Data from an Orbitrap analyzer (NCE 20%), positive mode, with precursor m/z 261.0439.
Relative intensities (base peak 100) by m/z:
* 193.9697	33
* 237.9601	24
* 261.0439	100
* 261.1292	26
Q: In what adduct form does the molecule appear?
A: [M+Na]+
Q: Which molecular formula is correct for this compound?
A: C11H8F2N2O2
